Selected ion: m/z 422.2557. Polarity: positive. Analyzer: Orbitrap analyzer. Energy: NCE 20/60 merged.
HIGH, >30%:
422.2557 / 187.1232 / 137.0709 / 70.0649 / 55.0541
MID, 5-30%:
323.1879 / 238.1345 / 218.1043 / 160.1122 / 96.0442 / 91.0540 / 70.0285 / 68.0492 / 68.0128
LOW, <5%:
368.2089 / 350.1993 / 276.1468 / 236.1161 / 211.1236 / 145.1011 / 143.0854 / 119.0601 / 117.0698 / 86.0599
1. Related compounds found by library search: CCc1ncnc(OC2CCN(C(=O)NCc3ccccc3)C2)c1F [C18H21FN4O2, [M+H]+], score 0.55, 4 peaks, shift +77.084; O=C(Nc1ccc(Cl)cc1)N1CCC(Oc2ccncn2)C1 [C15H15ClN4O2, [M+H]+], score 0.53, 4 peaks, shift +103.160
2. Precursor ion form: [M+H]+
3. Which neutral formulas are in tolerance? C19H34F3N5S (-0.7 ppm), C24H31N5O2 (+1.5 ppm), C13H34ClF2N9O2 (-1.9 ppm), C24H39NOS2 (+2.7 ppm); 25 CHNOPSFCl formulas within 5 ppm
4. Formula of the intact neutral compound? C24H31N5O2
5. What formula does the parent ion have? C24H32N5O2+
6. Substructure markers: 91.0540 = benzyl/tropylium; 70.0649 = pyrrolinium (proline/pyrrolidine immonium)
7. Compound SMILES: O=C(NCC1CC1)c1cc(N2CCC(O)C2)nc(N2CCCC(c3ccccc3)C2)n1
